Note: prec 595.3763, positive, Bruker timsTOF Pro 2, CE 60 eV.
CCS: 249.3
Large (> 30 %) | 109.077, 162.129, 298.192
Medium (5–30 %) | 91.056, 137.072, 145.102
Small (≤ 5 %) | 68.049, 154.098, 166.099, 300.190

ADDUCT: [2M+H]+
FORMULA: C18H23N3O
FRAGMENTS: 298.192 C18H24N3O+, 162.129 C11H16N+, 109.077 C6H9N2+
SMILES: Cc1n[nH]c(C)c1CC(=O)N1CCCC1Cc1ccccc1
